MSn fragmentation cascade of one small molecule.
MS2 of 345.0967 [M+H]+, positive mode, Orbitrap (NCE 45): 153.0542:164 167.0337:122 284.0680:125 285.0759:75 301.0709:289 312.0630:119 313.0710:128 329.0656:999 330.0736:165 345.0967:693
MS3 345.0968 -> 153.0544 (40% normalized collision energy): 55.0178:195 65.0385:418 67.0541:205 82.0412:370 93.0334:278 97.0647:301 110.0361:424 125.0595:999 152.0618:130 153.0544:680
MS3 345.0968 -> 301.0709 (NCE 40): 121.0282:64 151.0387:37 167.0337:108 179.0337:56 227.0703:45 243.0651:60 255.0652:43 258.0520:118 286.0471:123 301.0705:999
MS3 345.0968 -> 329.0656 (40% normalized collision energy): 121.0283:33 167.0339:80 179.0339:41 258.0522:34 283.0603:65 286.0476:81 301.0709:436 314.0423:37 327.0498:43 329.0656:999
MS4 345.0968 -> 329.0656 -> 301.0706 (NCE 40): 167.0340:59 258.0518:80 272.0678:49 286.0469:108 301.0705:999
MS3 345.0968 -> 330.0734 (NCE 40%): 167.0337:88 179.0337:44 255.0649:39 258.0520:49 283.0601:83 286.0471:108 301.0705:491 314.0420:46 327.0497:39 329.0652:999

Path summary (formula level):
C18H17O7+ -(C2H4O)-> C16H13O6+
C18H17O7+ -(CH4)-> C17H13O7+ -(CO)-> C16H13O6+
C18H17O7+ -(CH3)-> C17H14O7+
{"formula": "C18H16O7", "smiles": "COc1cc(O)c2c(=O)c(O)c(-c3ccc(OC)c(OC)c3)oc2c1", "name": "Quercetin 3',4',7-trimethyl ether"}
